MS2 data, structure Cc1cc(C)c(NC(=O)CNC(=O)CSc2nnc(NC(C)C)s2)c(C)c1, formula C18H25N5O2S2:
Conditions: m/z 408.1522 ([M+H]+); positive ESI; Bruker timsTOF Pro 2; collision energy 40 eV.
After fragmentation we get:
98.0352	20
102.0375	18
112.0871	11
136.1125	6	C9H14N+
140.0825	57
174.0161	12	C5H8N3S2+
216.0268	100	C7H10N3OS2+
218.0227	10
